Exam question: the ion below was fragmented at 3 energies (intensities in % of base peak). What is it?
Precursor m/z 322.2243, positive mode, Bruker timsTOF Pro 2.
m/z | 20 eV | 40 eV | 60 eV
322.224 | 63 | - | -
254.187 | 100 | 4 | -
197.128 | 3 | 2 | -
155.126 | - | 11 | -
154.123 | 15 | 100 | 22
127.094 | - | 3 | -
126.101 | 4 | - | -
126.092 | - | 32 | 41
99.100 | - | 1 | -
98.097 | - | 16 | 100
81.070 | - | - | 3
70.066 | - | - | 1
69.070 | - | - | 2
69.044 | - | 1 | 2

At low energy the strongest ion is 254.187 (C13H24N3O2+), but at high energy 98.097 (C6H12N+) outgrows it.
Question: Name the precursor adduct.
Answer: [M+H]+
Question: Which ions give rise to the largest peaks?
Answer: 254.187 C13H24N3O2+, 154.123 C9H16NO+, 126.092 C7H12NO+, 98.097 C6H12N+
Question: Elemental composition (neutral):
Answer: C16H27N5O2
Question: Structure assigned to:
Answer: 3-[1-(1H-imidazol-1-yl)propan-2-yl]-1-[3-(2-oxoazepan-1-yl)propyl]urea
Question: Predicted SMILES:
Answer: CC(Cn1ccnc1)NC(=O)NCCCN1CCCCCC1=O
